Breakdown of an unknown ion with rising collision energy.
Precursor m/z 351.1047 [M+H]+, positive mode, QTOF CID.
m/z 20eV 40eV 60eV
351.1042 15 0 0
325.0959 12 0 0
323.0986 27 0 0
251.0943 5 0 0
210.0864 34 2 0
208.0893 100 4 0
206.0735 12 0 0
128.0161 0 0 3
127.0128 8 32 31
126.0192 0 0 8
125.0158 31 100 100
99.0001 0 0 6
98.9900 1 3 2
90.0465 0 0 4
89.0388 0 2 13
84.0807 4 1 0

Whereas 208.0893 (C12H15ClN+) is the most intense fragment under gentle conditions, 125.0158 (C7H6Cl+) prevails under harsh ones.
1. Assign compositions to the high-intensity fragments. 208.0893 C12H15ClN+, 206.0735 C12H13ClN+, 125.0158 C7H6Cl+, 89.0388 C7H5+
2. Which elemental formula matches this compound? C16H19ClN4OS
3. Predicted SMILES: Cc1nnsc1C(=O)NC1CCN(Cc2ccc(Cl)cc2)CC1
